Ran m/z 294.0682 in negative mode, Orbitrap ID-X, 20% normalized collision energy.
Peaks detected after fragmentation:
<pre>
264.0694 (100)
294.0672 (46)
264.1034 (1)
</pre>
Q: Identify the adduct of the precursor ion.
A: [M-H]-
Q: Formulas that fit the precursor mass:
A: C9H18N3O4PS (-0.3 ppm), C16H10FN3O2 (-0.8 ppm), C9H15F5NO2P (-2.0 ppm), C11H10F5N3O (+3.6 ppm), C9H7F2N9O (+4.5 ppm); 23 CHNOPSFCl formulas within 5 ppm
Q: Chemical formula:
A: C16H10FN3O2
Q: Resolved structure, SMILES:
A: O=Nc1c(-c2c(O)[nH]c3ccc(F)cc23)[nH]c2ccccc12
Q: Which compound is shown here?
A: 5'-fluoroindirubinoxime
